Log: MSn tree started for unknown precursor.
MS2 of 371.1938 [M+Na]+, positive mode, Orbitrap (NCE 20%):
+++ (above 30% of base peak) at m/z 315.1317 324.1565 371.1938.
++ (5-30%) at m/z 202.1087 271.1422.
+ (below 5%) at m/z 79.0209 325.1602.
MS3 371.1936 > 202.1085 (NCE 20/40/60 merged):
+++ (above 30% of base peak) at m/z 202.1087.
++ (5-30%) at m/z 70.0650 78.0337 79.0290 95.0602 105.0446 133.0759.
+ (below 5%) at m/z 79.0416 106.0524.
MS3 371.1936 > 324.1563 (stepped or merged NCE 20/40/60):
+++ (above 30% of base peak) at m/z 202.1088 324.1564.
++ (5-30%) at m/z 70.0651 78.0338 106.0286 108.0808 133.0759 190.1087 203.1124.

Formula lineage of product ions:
C19H28N2NaO4+ -(CH5NO)-> C18H23NNaO3+
formula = C19H28N2O4
smiles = CC(C)(C)OC(=O)NC1CCCC(NC(=O)OCc2ccccc2)C1
